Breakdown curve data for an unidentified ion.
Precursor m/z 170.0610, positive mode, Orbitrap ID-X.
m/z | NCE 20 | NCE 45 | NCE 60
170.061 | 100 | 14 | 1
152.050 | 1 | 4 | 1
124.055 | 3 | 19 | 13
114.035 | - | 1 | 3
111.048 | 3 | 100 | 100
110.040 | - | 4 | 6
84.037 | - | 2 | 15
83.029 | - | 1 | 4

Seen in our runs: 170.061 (C8H9FNO2+) tops the low-energy scan, 111.048 (C6H6FN+) tops the high-energy scan.
What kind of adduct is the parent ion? [M+H]+
Main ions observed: 124.055 C7H7FN+; 111.048 C6H6FN+
Top-ranked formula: C8H8FNO2
Elucidated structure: O=C(O)CCc1cncc(F)c1
